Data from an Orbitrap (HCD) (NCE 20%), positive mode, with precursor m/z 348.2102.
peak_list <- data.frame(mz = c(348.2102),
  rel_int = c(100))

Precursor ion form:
[M+H]+
Which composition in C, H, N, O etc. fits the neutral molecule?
C19H29N3OS
Q: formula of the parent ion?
C19H30N3OS+
